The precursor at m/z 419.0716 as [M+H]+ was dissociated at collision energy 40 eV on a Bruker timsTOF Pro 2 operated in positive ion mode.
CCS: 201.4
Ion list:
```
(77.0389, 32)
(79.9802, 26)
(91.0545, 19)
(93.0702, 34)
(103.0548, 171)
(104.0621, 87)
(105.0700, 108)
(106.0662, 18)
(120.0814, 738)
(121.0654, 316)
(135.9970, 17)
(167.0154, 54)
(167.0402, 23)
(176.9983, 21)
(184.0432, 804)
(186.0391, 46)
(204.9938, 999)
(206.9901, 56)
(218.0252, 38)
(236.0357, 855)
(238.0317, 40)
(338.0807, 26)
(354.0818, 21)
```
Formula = C17H17F3N2O3S2
Groups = amide; sulfonamide; thioether; benzene ring; trifluoromethyl
Smiles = C(F)(F)(F)Sc1ccc(C(=O)N(C)C(C)c2ccc(S(N)(=O)=O)cc2)cc1
Name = N-methyl-N-[1-(4-sulfamoylphenyl)ethyl]-4-[(trifluoromethyl)sulfanyl]benzamide
